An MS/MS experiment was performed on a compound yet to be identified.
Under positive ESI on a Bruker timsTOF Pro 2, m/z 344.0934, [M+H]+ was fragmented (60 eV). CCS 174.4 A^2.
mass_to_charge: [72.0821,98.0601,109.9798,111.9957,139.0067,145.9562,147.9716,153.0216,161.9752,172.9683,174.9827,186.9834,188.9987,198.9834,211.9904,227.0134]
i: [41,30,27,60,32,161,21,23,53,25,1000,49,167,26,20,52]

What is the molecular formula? C15H19Cl2N3O2. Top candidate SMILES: O=C(N1CCCC1)C1(O)CCCN(c2ncc(Cl)cc2Cl)C1.
